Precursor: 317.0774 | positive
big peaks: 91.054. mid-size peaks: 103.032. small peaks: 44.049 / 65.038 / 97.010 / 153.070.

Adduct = [M+H]+
Neutral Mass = 316.0704
Formula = C16H16N2OS2
Precursor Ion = C16H17N2OS2+
Diagnostic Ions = 91.054 = benzyl/tropylium
Rdbe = 10
Smiles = O=C(Cc1cccs1)N1CCN=C1SCc1ccccc1
Instrument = Orbitrap ID-X
Collision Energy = NCE 60
